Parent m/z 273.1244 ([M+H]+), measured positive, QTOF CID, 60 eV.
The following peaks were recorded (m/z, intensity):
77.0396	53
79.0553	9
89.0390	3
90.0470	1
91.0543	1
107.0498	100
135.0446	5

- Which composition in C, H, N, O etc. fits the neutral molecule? C15H16N2O3
- Functional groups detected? carboxylic acid; benzene ring; pyrimidine
- Give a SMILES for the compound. CC(C)c1cc(=O)n(Cc2ccc(C(=O)O)cc2)cn1
